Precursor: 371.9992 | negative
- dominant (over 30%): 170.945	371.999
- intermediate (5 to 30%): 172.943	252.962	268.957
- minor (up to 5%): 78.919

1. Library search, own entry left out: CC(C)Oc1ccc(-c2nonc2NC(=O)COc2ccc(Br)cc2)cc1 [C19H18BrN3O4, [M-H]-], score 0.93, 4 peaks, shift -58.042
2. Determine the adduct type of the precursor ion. [M-H]-
3. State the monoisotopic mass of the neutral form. 373.0062
4. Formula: C16H12BrN3O3
5. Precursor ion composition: C16H11BrN3O3-
6. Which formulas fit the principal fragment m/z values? 170.945 C6H4BrO-; 78.919 Br-
7. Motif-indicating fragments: 78.919 = bromide
8. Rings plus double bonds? 12
9. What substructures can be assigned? amide, benzene ring, aryl bromide
10. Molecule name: 2-(4-bromophenoxy)-N-(4-phenyl-1,2,5-oxadiazol-3-yl)acetamide
11. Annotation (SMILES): O=C(COc1ccc(Br)cc1)Nc1nonc1-c1ccccc1
12. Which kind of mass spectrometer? Bruker timsTOF Pro 2
13. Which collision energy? 20 eV
14. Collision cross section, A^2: 174.9
